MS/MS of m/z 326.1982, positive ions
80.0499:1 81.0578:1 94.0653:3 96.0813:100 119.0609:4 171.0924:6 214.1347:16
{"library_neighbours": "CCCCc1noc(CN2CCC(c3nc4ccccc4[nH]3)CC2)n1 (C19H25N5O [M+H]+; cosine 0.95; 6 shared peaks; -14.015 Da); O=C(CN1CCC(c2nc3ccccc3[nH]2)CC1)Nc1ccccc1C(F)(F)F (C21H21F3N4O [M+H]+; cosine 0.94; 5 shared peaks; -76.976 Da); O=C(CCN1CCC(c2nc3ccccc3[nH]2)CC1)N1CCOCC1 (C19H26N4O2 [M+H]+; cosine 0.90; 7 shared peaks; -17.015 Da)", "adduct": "[M+H]+", "formula": "C18H23N5O", "groups": "tertiary amine; benzene ring; piperidine; imidazole", "smiles": "C1CN(Cc2nc(CCC)no2)CCC1c1nc2ccccc2[nH]1", "instrument": "Bruker timsTOF Pro 2", "collision_energy": "40 eV", "ccs": "178.4"}
